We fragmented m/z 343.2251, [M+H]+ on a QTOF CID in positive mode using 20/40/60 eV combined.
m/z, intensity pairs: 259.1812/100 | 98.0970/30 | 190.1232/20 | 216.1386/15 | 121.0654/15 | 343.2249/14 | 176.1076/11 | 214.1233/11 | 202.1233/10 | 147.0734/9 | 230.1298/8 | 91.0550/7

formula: C18H26N6O
smiles: COc1cccc(C2C(NC(C)c3nnnn3C)CCN2C2CC2)c1
